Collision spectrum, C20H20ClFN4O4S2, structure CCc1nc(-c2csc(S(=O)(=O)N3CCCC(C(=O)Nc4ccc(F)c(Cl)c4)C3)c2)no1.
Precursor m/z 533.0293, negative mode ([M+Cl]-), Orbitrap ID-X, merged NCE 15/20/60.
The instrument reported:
179.0287 / 100 C8H7N2OS- | 144.0024 / 49 C6H4ClFN- | 497.0526 / 49 C20H19ClFN4O4S2- | 123.0023 / 23 C5H3N2S- | 97.0406 / 19 C4H5N2O- | 284.0189 / 17 | 270.0375 / 16 C10H12N3O2S2-
